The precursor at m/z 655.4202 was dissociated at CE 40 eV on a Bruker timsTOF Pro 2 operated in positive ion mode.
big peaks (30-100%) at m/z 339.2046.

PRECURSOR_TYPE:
[2M+Na]+
Chemical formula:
C19H28N2O2
Elemental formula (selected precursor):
C38H56N4NaO4+
Peak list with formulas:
339.2046 C19H28N2NaO2+
